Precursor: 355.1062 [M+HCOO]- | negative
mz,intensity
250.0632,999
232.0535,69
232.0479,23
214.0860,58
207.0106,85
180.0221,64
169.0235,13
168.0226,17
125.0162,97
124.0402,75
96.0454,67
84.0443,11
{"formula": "C15H19ClN2O3", "smiles": "Cc1c(Cl)cccc1C(=O)N1CCCC(O)(CC(N)=O)C1", "instrument": "Bruker timsTOF Pro 2", "collision_energy": "40 eV", "ccs": "178.3"}
